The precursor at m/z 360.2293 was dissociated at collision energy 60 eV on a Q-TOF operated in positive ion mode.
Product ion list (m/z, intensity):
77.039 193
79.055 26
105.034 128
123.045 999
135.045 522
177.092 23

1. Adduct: [M+H]+
2. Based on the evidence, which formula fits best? C20H29N3O3
3. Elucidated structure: CC(C)N1C(=O)NC2CN(Cc3ccc4c(c3)OCCCCO4)CCC21
